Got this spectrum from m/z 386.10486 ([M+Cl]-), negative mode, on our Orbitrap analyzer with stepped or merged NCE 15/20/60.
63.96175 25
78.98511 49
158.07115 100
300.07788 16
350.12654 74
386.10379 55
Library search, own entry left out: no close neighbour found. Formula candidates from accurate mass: C15H21N5O3S (-3.0 ppm), C15H18FN5O4 (+3.4 ppm), C13H26ClF3NO2P (+3.6 ppm), C11H23F2NO9 (+3.9 ppm); 32 CHNOPSFCl formulas within 5 ppm. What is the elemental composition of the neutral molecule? C15H21N5O3S. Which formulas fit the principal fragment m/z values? 350.12654 C15H20N5O3S-, 78.98511 CH3O2S-, 63.96175 O2S-. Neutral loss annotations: ClH (hydrogen chloride) to 350.12654. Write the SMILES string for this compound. c1c(-c2ccncc2)nn(CCNC(=O)CN(C)S(C)(=O)=O)c1C.
